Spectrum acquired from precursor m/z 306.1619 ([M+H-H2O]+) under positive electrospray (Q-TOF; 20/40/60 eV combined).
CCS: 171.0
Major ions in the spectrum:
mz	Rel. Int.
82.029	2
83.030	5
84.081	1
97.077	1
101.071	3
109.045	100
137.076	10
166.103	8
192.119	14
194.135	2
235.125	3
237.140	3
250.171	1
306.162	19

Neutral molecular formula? C16H22FN3O3
Write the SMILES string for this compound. Cc1ccc(C(=O)NCCNC(=O)N2CCCC2CO)cc1F
